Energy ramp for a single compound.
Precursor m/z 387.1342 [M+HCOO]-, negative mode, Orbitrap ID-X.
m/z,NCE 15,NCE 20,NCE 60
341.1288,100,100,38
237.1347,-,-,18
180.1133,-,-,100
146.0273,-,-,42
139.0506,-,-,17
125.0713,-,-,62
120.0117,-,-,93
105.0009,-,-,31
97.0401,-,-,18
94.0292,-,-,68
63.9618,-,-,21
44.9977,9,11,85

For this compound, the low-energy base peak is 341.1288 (C14H21N4O4S-) and the high-energy base peak is 180.1133 (C9H14N3O-).
{"fragments": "341.1288 C14H21N4O4S-; 180.1133 C9H14N3O-; 146.0273 C5H8NO2S-; 139.0506 C6H7N2O2-; 120.0117 C3H6NO2S-; 105.0009 C3H5O2S-; 97.0401 C4H5N2O-; 63.9618 O2S-", "formula": "C14H22N4O4S", "smiles": "Cn1cc(N2CCC(NS(=O)(=O)C3CC3)CC2)c(=O)n(C)c1=O"}
